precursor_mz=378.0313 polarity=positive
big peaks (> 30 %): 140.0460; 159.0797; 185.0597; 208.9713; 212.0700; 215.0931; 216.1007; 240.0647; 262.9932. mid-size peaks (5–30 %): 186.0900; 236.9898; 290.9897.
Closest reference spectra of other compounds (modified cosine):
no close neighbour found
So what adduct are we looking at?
[M+H]+
What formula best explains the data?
C13H12BrN7O2
Which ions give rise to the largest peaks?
140.0460 C5H6N3O2+
Suggested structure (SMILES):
CNC(=O)Cc1noc(Cn2nnc(-c3ccc(Br)cc3)n2)n1
Instrument:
Bruker timsTOF Pro 2
CE:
20 eV
CCS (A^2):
190.6
